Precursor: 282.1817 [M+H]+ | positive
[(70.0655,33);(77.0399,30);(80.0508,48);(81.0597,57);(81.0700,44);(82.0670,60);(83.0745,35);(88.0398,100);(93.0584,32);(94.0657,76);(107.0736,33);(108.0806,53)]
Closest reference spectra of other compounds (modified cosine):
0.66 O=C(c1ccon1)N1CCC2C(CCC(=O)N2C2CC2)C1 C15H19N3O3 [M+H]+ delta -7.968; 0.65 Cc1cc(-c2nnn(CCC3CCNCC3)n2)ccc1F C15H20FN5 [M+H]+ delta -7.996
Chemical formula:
C14H23N3O3
Precursor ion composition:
C14H24N3O3+
Give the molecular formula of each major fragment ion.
108.0806 C7H10N+; 94.0657 C6H8N+; 88.0398 C3H6NO2+; 82.0670 C5H8N+; 81.0597 C5H7N+
Top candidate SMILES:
CCc1noc(C)c1NC(=O)N1CCOC(C)(CC)C1
MS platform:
Bruker timsTOF Pro 2
Collision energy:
60 eV
Collision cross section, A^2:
168.4
